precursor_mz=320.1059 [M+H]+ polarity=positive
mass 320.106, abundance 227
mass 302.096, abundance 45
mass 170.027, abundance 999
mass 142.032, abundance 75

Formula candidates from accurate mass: C15H17N3O3S (-1.4 ppm), C10H20F2NO6P (-3.2 ppm), C8H23ClN5O2PS (-3.9 ppm), C10H20F3N3OS2 (-4.3 ppm); 31 CHNOPSFCl formulas within 5 ppm
Based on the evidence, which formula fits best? C15H17N3O3S
Label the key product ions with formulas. 302.096 C15H16N3O2S+, 170.027 C7H8NO2S+, 142.032 C6H8NOS+
Parent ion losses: H2O (water) to 302.096
Which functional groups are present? amide; thioether; benzene ring
Structure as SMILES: CC(=O)Nc1ccc(NC(=O)CSc2nc(C)c(C)o2)cc1
Instrument: Orbitrap ID-X
CE: NCE 20%
